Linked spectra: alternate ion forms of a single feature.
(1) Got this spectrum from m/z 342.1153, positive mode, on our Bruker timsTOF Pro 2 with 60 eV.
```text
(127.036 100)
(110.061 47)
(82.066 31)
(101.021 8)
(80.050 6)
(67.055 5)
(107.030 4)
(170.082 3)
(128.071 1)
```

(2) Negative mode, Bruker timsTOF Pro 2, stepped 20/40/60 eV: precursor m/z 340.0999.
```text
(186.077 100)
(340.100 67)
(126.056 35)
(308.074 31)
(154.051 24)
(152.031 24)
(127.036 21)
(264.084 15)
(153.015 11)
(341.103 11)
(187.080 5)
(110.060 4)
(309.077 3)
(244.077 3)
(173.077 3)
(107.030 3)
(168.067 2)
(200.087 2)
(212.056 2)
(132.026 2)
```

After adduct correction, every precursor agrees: 341.1080 from 342.1153 as [M+H]+; 341.1072 from 340.0999 as [M-H]-.
FORMULA: C16H17F2NO5
FRAGMENTS: from the [M+H]+ precursor, 127.036 C7H5F2+, 107.030 C7H4F+, 82.066 C5H8N+, 67.055 C5H7+
SMILES: COC(=O)C(NC(=O)Cc1cccc(F)c1F)C1CC(C(=O)O)C1
NAME: 3-{1-[2-(2,3-difluorophenyl)acetamido]-2-methoxy-2-oxoethyl}cyclobutane-1-carboxylic acid
